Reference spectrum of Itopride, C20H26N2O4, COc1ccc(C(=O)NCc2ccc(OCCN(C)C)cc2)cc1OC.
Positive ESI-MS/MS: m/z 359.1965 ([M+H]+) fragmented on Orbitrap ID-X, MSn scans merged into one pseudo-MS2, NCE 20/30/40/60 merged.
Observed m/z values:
# 30-100%
72.0805
# 5-30%
44.0494, 165.0545, 166.1226, 359.1964
# 0-5%
42.0337, 66.0463, 70.0649, 77.0385, 95.0491
